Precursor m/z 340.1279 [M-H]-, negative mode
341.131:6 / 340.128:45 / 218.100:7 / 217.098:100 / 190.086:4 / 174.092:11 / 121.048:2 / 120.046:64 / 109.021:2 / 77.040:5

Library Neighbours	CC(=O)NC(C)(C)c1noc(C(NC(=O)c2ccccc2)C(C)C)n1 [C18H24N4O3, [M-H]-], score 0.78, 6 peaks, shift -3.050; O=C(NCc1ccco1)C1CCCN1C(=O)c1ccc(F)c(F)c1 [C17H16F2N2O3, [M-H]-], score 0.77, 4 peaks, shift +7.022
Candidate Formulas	C16H18F3N3O2 (+0.2 ppm), C15H29Cl2NOS (+1.4 ppm), C14H26ClFNO3P (+8.5 ppm), C8H19F4N5O5 (+8.6 ppm), C12H25Cl2N5O2 (-9.8 ppm); 56 CHNOPSFCl formulas within 10 ppm
Formula	C16H18F3N3O2
Smiles	CC(C)C(NC(=O)c1ccccc1)c1nc(CCC(F)(F)F)no1
Instrument	Bruker timsTOF Pro 2
Collision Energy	stepped 20/40/60 eV
Ccs	183.1
